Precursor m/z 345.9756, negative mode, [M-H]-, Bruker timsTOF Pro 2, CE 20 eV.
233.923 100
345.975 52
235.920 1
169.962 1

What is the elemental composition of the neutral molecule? C12H14BrNO4S. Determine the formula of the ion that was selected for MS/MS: C12H13BrNO4S-. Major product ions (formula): 233.923 C6H5BrNO2S-. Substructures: carboxylic acid; sulfonamide; benzene ring; aryl bromide. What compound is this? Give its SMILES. C(=O)(O)C1(CNS(=O)(=O)c2ccc(Br)cc2)CCC1.
